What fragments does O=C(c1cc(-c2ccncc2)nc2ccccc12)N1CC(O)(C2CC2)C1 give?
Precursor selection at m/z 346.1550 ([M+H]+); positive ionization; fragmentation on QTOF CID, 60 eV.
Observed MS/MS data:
strong (>30%): 206.084 [C14H10N2+] 205.077 [C14H9N2+]
medium (5-30%): 179.073 262.097 [C16H12N3O+]
CCS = 194.6
